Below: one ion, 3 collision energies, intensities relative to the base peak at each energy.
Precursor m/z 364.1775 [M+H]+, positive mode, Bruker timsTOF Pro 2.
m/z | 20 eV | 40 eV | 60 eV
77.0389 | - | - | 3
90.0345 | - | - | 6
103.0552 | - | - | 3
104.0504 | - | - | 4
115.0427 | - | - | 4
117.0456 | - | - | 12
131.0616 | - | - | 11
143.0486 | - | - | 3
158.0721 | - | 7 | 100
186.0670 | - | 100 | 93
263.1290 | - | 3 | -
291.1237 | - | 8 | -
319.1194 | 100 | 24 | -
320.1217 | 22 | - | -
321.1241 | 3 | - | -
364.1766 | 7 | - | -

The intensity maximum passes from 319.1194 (C18H15N4O2+) at low energy to 158.0721 (C9H8N3+) at high energy.
- Peak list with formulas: 319.1194 C18H15N4O2+, 186.0670 C10H8N3O+, 158.0721 C9H8N3+, 131.0616 C8H7N2+, 117.0456 C7H5N2+
- Molecular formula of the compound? C20H21N5O2
- SMILES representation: CCNC(=O)c1ccc(C)c(NC(=O)c2ccc(-c3ncn(C)n3)cc2)c1
